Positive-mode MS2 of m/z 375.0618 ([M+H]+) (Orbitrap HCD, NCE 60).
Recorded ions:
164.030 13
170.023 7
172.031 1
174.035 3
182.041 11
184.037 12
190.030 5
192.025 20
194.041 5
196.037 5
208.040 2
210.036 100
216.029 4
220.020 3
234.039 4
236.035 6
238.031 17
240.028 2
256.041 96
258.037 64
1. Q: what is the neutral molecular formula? C15H13F3N2O4S
2. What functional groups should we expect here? amide, sulfone, benzene ring, pyridine, trifluoromethyl
3. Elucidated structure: c1c(C(=O)N2CCS(=O)(=O)CC2)c(=O)[nH]c2c(C(F)(F)F)cccc12
